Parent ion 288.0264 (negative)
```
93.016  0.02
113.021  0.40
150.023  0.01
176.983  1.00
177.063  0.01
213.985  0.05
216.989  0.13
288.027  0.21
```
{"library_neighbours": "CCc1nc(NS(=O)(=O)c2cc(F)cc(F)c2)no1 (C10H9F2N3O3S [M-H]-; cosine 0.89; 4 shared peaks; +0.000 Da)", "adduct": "[M-H]-", "formula": "C10H9F2N3O3S", "smiles": "CCc1nc(NS(=O)(=O)c2cc(F)ccc2F)no1", "instrument": "Bruker timsTOF Pro 2", "collision_energy": "20 eV", "ccs": "157.6"}
